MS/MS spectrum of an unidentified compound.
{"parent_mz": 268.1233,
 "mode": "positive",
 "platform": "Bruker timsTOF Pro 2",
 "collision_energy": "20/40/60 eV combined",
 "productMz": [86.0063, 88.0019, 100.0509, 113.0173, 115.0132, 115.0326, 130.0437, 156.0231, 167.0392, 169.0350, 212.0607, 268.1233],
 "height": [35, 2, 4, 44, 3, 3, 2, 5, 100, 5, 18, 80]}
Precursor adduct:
[M+H]+
Suggest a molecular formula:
C11H17N5OS
What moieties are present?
amide, aniline nitrogen, imidazole
Tentative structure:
c1(C)cn2nc(NCC(=O)NC(C)(C)C)sc2n1
Chemical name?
N-tert-butyl-2-({6-methylimidazo[2,1-b][1,3,4]thiadiazol-2-yl}amino)acetamide
